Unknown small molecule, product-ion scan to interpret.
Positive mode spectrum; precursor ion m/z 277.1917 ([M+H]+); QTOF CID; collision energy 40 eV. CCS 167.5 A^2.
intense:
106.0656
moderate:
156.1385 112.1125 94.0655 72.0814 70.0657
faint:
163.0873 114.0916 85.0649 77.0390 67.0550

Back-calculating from [M+H]+, 277.1917 - 1.0073 yields a neutral mass of 276.1844 Da.
10 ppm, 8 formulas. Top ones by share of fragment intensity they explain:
C9H24N8S -0.1 ppm, 30%
C16H24N2O2 +2.3 ppm, 98%
C9H21FN8O +7.9 ppm, 39%
Formula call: C16H24N2O2 | +2.3 ppm | RDBE 6
Peak-by-peak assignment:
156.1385 C9H18NO+, loss of C7H7NO
114.0916 C6H12NO+, loss of C10H13NO
112.1125 C7H14N+, loss of C9H11NO2
106.0656 C7H8N+, loss of C9H17NO2
94.0655 C6H8N+, loss of C10H17NO2
72.0814 C4H10N+, loss of C12H15NO2
70.0657 C4H8N+, loss of C12H17NO2
Verdict: CC(C)N(CC(=O)Nc1ccccc1)C1CCOCC1 (formula C16H24N2O2).
